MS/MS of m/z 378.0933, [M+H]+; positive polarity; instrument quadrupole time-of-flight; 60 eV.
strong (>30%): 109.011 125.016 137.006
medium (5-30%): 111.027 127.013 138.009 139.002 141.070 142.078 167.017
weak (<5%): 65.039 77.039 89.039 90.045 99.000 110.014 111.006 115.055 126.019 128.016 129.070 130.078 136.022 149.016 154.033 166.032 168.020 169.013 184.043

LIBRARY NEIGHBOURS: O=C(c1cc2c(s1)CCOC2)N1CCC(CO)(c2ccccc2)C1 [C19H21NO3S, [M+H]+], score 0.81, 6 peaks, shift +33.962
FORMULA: C19H20ClNO3S
PRECURSOR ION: C19H21ClNO3S+
FRAGMENTS: 167.017 C8H7O2S+; 142.078 C11H10+; 141.070 C11H9+; 137.006 C7H5OS+; 136.022 C7H6NS+; 125.016 C7H6Cl+; 111.027 C6H7S+; 109.011 C6H5S+
DIAGNOSTIC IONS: 125.016 = chlorobenzyl
SMILES: O=C(NC1(Cc2ccc(Cl)cc2)CCOC1)c1cc2c(s1)CCOC2
